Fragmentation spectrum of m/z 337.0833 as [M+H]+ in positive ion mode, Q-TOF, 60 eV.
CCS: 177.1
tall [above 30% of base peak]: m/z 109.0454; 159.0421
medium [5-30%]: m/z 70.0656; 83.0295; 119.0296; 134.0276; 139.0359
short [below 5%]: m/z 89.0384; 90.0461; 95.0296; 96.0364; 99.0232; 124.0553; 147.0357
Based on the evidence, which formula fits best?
C13H15F3N2O3S
Structural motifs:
amide, sulfonamide, benzene ring, trifluoromethyl
Output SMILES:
S1(=O)(=O)CCCN1CC(=O)NCc1ccc(C(F)(F)F)cc1
Assigned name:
2-(1,1-dioxo-1lambda6,2-thiazolidin-2-yl)-N-{[4-(trifluoromethyl)phenyl]methyl}acetamide
